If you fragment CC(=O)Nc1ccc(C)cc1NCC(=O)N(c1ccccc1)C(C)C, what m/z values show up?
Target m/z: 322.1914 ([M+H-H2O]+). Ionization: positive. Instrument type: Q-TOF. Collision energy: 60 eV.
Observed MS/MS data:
strong (>30%): 159.092 [C10H11N2+] 147.093 [C9H11N2+] 145.077 [C9H9N2+] 106.066 [C7H8N+]
medium (5-30%): 134.097 [C9H12N+] 118.066 [C8H8N+] 91.055 [C7H7+] 79.055 [C6H7+] 77.039 [C6H5+]
weak (<5%): 187.088 [C11H11N2O+] 144.068 [C9H8N2+] 134.061 [C8H8NO+] 132.082 [C9H10N+] 132.069 [C8H8N2+] 104.050 [C7H6N+]
CCS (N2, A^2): 178.9
